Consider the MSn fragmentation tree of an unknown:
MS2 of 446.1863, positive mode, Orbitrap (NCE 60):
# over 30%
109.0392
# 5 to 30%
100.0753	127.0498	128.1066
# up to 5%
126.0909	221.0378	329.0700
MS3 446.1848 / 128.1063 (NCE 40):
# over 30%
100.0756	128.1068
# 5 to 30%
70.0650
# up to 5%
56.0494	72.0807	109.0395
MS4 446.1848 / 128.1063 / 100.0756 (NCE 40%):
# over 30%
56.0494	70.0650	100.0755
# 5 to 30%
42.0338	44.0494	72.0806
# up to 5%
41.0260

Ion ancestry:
C21H28N5O4S+, minus C14H14N4O3S gives C7H14NO+, minus C2H4 gives C5H10NO+
{"adduct": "[M+H]+", "formula": "C21H27N5O4S", "smiles": "COc1ccc(OC)c2sc(N(CCCN3CCOCC3)C(=O)c3ccn(C)n3)nc12"}
